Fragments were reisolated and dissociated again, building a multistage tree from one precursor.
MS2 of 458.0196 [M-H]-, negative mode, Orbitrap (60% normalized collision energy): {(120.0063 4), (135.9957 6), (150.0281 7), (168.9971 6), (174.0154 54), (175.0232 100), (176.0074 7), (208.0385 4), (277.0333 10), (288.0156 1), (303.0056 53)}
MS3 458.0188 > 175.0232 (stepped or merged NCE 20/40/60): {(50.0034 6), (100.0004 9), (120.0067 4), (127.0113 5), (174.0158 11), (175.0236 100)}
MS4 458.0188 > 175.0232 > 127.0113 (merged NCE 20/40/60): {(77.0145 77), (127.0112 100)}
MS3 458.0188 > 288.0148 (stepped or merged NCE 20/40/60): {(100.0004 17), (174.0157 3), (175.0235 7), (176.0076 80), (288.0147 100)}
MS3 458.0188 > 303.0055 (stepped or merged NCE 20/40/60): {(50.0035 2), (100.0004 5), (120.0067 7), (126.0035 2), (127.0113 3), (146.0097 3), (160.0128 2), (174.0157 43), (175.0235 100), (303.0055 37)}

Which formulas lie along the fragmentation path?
C18H10Cl2F4N5O- -(C13H8Cl2FNO)-> C5H2F3N4- -(FHN2)-> C5HF2N2-
C18H10Cl2F4N5O- -(C7H6ClNO)-> C11H4ClF4N4-
Formula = C18H11Cl2F4N5O
Smiles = O=C(NC(=Nc1cc(C(F)(F)F)[nH]n1)Nc1cc(F)cc(Cl)c1)c1cccc(Cl)c1
Name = Parimifasor
